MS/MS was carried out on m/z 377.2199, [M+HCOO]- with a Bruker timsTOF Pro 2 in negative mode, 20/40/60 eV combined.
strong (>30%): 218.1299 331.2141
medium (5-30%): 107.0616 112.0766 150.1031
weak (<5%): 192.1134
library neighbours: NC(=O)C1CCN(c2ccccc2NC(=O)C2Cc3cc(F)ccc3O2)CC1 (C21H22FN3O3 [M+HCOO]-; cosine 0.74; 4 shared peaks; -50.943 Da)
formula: C18H28N4O2
neutral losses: CH2O2 (formic acid from the adduct) to 331.2141
name: 3-(cyclopentylformamido)-N-{2-[(6-methylpyridin-2-yl)amino]ethyl}butanamide
smiles: Cc1cccc(NCCNC(=O)CC(C)NC(=O)C2CCCC2)n1
